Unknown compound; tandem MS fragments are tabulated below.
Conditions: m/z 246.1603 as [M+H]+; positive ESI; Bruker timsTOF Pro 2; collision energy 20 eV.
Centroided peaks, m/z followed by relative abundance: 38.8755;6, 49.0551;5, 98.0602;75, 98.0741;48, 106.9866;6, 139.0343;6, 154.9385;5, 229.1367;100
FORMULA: C14H19N3O
GROUPS: primary amine; urea; benzene ring; pyrrolidine
SMILES: O=C(NC1Cc2ccccc2C1N)N1CCCC1
